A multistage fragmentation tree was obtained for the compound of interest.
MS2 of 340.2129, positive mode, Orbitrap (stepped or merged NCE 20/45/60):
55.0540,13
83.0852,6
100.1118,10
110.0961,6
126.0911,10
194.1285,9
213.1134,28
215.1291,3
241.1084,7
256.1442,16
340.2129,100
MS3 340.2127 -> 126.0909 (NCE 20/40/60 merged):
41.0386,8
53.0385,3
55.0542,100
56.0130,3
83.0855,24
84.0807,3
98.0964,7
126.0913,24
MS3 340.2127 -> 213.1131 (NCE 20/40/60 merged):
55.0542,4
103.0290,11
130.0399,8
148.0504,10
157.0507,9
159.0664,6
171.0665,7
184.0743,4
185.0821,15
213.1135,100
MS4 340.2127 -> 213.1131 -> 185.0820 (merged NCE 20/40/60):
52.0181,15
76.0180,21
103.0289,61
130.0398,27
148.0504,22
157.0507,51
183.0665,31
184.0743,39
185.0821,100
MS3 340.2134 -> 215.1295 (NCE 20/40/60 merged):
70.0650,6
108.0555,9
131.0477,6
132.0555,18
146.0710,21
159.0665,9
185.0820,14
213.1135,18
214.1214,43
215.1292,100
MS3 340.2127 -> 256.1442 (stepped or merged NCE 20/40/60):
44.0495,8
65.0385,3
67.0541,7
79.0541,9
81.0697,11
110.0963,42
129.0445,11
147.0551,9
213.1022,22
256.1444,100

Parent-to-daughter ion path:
C19H26N5O+ -(C12H14N4)-> C7H12NO+
C19H26N5O+ -(C7H13NO)-> C12H13N4+ -(C2H4)-> C10H9N4+
C19H26N5O+ -(C7H11NO)-> C12H15N4+
What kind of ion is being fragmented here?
[M+H]+
What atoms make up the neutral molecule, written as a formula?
C19H25N5O
Proposed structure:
CC1CCCN(C(=O)C2CCCN(c3cnc4nccnc4c3)C2)C1
So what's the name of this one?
3-(3-METHYLPIPERIDINE-1-CARBONYL)-1-{PYRIDO[2,3-B]PYRAZIN-7-YL}PIPERIDINE
